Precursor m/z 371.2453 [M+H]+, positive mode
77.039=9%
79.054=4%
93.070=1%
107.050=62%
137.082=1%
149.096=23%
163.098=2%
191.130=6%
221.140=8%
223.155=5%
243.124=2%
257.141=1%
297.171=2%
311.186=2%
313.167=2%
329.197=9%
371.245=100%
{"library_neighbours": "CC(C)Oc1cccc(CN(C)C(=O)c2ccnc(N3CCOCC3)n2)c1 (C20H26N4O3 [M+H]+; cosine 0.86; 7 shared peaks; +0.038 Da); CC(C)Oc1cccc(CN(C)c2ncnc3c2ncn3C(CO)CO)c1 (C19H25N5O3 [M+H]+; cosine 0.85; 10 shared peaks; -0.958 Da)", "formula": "C21H30N4O2", "fragments": "329.197 C18H25N4O2+; 221.140 C11H17N4O+; 149.096 C10H13O+; 107.050 C7H7O+; 77.039 C6H5+", "smiles": "c1nc(N(C)Cc2cccc(OC(C)C)c2)cc(N2CCCC(CO)C2)n1", "instrument": "Bruker timsTOF Pro 2", "collision_energy": "20/40/60 eV combined", "ccs": "198.5"}
